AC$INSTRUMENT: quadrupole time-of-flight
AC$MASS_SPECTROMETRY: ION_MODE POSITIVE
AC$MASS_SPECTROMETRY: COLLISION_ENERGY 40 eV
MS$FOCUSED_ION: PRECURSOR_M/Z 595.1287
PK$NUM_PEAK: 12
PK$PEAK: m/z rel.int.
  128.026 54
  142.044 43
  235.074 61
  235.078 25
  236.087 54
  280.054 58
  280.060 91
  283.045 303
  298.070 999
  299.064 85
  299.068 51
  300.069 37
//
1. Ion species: [2M+H]+
2. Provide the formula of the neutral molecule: C12H15N3O2S2
3. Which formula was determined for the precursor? C24H31N6O4S4+
4. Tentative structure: CSc1ccc(OCCn2cnnc2S(C)=O)cc1
